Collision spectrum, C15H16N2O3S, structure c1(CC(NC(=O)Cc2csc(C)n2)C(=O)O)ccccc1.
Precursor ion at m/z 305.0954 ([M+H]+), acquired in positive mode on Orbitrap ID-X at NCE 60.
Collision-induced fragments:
intense, over 30% | 120.0803 / 112.0211 / 70.9946
moderate, 5 to 30% | 140.0161 / 130.0317 / 103.0538
faint, up to 5% | 44.9792
